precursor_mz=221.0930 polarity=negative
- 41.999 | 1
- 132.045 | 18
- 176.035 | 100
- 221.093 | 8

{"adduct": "[M-H]-", "candidate_formulas": "C9H16F2N2S (+0.2 ppm), C11H14N2O3 (-0.7 ppm), C6H15ClN6O (+3.1 ppm)", "formula": "C11H14N2O3", "precursor_ion": "C11H13N2O3-", "fragments": "176.035 C9H6NO3-; 132.045 C8H6NO-", "neutral_losses": "C2H7N (dimethylamine or ethylamine) to 176.035", "smiles": "Cc1ccc(NC(=O)N(C)C)c(C(=O)O)c1", "instrument": "Orbitrap ID-X", "collision_energy": "NCE 15"}
